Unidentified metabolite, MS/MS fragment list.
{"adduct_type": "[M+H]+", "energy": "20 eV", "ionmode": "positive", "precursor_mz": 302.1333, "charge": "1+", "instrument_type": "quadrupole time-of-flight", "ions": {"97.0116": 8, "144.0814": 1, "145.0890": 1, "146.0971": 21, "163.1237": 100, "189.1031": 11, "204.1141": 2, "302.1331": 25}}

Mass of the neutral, [M+H]+ basis: 302.1333 - 1.0073 = 301.1260 Da
At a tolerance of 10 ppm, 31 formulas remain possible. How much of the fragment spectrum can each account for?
C11H14F3N7 -0.8 ppm, 100%
C16H19N3OS +3.8 ppm, 100%
C8H15F4N7O -4.6 ppm, 100%
C9H16FN9S +8.9 ppm, 100%
Product-ion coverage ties C16H19N3OS with C11H14F3N7; formula assigned as C16H19N3OS (+3.8 ppm, RDBE 9).
Here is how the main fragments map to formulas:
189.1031 C11H13N2O+, loss of C5H7NS
163.1237 C10H15N2+, loss of C6H5NOS
146.0971 C10H12N+, loss of C6H8N2OS
97.0116 C5H5S+, loss of C11H15N3O
Putative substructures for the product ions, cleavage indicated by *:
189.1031 *C(=O)NC1CCN(c2ccccc2)C1
163.1237 *NC1CCN(c2ccccc2)C1
146.0971 *C1CCN(c2ccccc2)C1
97.0116 *Cc1cccs1
Assigned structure O=C(NCc1cccs1)NC1CCN(c2ccccc2)C1; molecular formula C16H19N3OS.
